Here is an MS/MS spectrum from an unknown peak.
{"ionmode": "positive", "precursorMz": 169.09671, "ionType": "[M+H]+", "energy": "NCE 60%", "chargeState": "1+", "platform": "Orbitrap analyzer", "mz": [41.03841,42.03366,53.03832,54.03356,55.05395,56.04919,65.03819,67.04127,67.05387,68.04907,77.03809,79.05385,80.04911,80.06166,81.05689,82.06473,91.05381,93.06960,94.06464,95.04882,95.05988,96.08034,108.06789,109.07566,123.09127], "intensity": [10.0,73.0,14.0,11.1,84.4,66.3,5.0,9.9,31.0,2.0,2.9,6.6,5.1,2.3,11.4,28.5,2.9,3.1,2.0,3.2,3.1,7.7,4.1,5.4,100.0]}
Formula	C8H12N2O2
Smiles	Cc1nn(CC(=O)O)c(C)c1C
